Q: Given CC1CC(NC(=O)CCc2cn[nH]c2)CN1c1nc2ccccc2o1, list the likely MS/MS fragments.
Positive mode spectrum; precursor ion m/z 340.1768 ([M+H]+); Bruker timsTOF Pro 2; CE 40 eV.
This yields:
{67.055, 5%}
{81.045, 68%}
{82.065, 3%}
{84.081, 21%}
{95.061, 10%}
{120.045, 5%}
{126.093, 4%}
{135.056, 28%}
{147.056, 5%}
{159.057, 11%}
{161.072, 18%}
{164.082, 6%}
{172.078, 5%}
{176.083, 100%}
{184.077, 5%}
{201.103, 55%}
{206.130, 8%}
{218.130, 54%}
{219.115, 3%}
{340.177, 10%}
